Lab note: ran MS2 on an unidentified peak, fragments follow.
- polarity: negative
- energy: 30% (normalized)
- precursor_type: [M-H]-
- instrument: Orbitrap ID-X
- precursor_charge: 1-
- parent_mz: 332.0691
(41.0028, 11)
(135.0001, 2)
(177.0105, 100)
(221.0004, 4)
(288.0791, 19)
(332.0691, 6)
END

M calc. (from [M-H]-): 332.0691 + 1.0073 = 333.0764 Da
formula_candidates=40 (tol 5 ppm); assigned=C17H16ClNO4; error=-1.2 ppm; rdbe=10
Key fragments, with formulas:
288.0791 C16H15ClNO2-, loss of carbon dioxide (CO2)
177.0105 C10H6ClO-, loss of C7H9NO3
41.0028 C2HO-, loss of C15H14ClNO3
These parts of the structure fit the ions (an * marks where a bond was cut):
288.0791 *C1CCCN(C(=O)c2ccc(-c3ccccc3Cl)o2)C1
177.0105 *c1ccc(-c2ccccc2Cl)o1
The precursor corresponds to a C17H16ClNO4 species with structure O=C(O)C1CCCN(C(=O)c2ccc(-c3ccccc3Cl)o2)C1.
